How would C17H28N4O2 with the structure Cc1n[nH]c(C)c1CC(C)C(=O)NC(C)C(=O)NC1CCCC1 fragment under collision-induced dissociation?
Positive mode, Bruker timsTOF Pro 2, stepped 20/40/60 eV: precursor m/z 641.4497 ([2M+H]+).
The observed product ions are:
| m/z | rel. int. | ion |
|---|---|---|
| 321.229 | 100 | C17H29N4O2+ |
| 236.140 | 43 | C12H18N3O2+ |
| 208.145 | 30 | C11H18N3O+ |
| 109.076 | 20 | C6H9N2+ |
| 165.103 | 13 | C9H13N2O+ |
CCS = 256.1
